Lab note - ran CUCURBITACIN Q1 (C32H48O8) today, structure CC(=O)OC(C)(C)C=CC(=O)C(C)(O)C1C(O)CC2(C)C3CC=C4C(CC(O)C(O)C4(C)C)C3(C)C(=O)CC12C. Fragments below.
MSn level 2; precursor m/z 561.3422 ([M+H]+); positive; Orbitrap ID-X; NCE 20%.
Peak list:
mass=501.320 | i=8; mass=483.310 | i=100; mass=465.298 | i=34
mass=447.287 | i=14; mass=345.242 | i=9; mass=327.232 | i=18
mass=285.184 | i=10; mass=161.096 | i=8; mass=151.111 | i=14
mass=139.075 | i=14; mass=137.096 | i=34; mass=97.064 | i=12
